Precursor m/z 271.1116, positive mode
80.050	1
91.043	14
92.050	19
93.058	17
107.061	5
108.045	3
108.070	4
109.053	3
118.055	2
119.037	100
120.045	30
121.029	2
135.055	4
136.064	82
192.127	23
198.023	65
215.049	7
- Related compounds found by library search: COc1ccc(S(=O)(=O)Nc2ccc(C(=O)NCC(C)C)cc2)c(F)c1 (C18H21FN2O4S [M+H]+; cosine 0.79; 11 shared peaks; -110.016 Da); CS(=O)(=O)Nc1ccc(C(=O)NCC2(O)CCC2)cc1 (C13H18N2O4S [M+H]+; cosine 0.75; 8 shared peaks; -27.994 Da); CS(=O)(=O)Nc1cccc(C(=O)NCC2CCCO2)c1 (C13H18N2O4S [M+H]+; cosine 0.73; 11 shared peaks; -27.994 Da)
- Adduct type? [M+H]+
- Possible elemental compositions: C12H18N2O3S (+1.9 ppm), C7H13F3N6O2 (-3.3 ppm), C10H20FO5P (+4.0 ppm), C9H16F2N2O5 (+5.9 ppm); 27 CHNOPSFCl formulas within 10 ppm
- Formula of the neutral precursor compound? C12H18N2O3S
- Proposed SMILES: CC(C)CNC(=O)c1ccc(NS(C)(=O)=O)cc1
- Compound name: 4-methanesulfonamido-N-(2-methylpropyl)benzamide
- Instrument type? Bruker timsTOF Pro 2
- Collision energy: 40 eV
- CCS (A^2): 168.4
